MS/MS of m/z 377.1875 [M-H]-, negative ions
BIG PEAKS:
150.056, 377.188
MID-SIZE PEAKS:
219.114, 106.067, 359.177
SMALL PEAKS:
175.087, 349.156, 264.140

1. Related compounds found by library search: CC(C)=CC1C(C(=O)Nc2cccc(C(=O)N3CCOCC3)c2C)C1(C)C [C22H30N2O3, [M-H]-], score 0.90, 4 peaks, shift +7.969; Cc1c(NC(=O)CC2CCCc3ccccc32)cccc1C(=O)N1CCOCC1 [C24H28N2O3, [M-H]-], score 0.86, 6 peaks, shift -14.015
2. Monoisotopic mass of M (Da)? 378.1943
3. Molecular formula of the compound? C23H26N2O3
4. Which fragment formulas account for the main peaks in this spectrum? 359.177 C23H23N2O2-; 349.156 C21H21N2O3-; 219.114 C12H15N2O2-; 175.087 C10H11N2O-; 106.067 C7H8N-
5. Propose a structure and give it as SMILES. Cc1c(NC(=O)C2(Cc3ccccc3)CC2)cccc1C(=O)N1CCOCC1
6. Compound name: 1-benzyl-N-[2-methyl-3-(morpholine-4-carbonyl)phenyl]cyclopropane-1-carboxamide
7. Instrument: Bruker timsTOF Pro 2
8. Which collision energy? 40 eV
9. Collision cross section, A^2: 197.8
